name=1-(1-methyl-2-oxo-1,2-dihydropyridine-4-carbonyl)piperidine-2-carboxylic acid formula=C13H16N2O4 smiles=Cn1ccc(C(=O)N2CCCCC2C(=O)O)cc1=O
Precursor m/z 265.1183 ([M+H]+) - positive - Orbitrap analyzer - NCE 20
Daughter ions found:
dominant (> 30 %):
219.1124, 265.1177
intermediate (5–30 %):
84.0804, 136.0390
minor (≤ 5 %):
154.0496, 221.1279
